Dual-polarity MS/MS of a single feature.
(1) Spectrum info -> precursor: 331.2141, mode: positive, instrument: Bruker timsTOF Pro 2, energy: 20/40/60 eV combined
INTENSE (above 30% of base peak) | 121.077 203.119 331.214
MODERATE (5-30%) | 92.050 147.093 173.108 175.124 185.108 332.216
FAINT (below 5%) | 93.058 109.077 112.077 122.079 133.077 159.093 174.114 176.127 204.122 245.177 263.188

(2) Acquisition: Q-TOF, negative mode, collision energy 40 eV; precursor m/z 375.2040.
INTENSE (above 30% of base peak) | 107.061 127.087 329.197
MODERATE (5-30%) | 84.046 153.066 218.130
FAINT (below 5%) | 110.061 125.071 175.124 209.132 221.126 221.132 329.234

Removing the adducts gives 330.2068 from 331.2141 as [M+H]+, 330.2058 from 375.2040 as [M+HCOO]-.
FORMULA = C18H26N4O2
FRAGMENTS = from the [M+H]+ precursor, 203.119 C12H15N2O+, 175.124 C11H15N2+, 147.093 C9H11N2+, 121.077 C7H9N2+, 92.050 C6H6N+
SMILES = Cc1ccc(N2CCC(C(=O)NCCNC(=O)C3CC3)CC2)nc1
